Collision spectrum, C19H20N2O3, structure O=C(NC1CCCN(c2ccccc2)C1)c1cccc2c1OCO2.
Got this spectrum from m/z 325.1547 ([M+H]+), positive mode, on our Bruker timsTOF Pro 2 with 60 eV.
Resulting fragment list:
+++ [30-100%]: 77.0395 [C6H5+], 104.0501 [C7H6N+], 118.0658 [C8H8N+], 130.0659 [C9H8N+], 132.0818 [C9H10N+], 149.0241 [C8H5O3+], 158.0971 [C11H12N+], 160.1130 [C11H14N+]
